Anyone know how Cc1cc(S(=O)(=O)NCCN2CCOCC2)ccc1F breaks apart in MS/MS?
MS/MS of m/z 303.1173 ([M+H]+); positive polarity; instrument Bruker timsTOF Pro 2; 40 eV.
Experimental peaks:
114.0917   100.0 "C6H12NO+"
109.0452   94.8 "C7H6F+"
173.0075   43.2 "C7H6FO2S+"
100.0759   41.1 "C5H10NO+"
70.0652   23.1 "C4H8N+"
84.0806   12.7 "C5H10N+"
137.0514   12.0
216.0496   11.9 "C9H11FNO2S+"
Collision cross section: 166.3
